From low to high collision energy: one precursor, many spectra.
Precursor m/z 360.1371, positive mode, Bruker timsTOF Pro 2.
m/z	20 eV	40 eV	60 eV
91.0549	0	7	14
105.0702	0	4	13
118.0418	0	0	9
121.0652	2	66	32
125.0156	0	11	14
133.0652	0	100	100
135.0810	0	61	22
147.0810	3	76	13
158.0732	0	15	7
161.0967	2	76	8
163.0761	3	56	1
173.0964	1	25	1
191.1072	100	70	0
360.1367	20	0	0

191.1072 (C12H15O2+) rules the low-energy spectrum, and 133.0652 (C9H9O+) rules the high-energy one.
{"adduct": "[M+H]+", "fragments": "191.1072 C12H15O2+; 173.0964 C12H13O+; 163.0761 C10H11O2+; 161.0967 C11H13O+; 147.0810 C10H11O+; 135.0810 C9H11O+; 133.0652 C9H9O+; 125.0156 C7H6Cl+", "formula": "C20H22ClNO3", "smiles": "c1cc(OC)ccc1C1(C(=O)NCc2ccccc2Cl)CCOCC1", "name": "N-[(2-chlorophenyl)methyl]-4-(4-methoxyphenyl)oxane-4-carboxamide"}
